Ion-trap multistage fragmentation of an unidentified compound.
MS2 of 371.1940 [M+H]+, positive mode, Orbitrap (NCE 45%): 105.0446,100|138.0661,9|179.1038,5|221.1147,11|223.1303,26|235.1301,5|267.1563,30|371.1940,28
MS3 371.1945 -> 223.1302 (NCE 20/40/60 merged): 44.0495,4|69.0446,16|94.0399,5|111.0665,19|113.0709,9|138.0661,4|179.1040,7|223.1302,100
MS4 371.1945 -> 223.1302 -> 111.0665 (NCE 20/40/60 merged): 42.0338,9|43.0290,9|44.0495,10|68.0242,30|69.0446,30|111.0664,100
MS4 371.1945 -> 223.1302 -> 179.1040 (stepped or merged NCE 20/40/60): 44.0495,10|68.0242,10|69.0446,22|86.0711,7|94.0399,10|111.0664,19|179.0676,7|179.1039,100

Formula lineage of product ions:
C17H23N8O2+ -(C8H8N2O)-> C9H15N6O+ -(C2H4O)-> C7H11N6+
Deduce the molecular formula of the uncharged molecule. C17H22N8O2
What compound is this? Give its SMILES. C1CN(c2nc(NN=Cc3ccccn3)nc(N3CCOCC3)n2)CCO1
